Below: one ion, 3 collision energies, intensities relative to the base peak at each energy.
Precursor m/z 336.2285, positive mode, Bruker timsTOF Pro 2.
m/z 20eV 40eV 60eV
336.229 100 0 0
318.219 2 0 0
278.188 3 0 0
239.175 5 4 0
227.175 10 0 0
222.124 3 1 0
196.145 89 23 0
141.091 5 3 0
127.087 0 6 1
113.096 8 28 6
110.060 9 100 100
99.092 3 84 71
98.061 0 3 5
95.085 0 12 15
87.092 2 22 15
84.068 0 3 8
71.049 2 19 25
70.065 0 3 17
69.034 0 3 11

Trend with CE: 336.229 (C18H30N3O3+) dominant early, 110.060 (C6H8NO+) dominant late.
{"adduct": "[M+H]+", "fragments": "227.175 C12H23N2O2+; 196.145 C10H18N3O+; 113.096 C7H13O+; 110.060 C6H8NO+; 99.092 C5H11N2+; 95.085 C7H11+; 87.092 C4H11N2+; 71.049 C4H7O+", "formula": "C18H29N3O3", "smiles": "C1CN(C(=O)C2CCCOC2CC)CCN1Cc1nc(C)c(C)o1"}
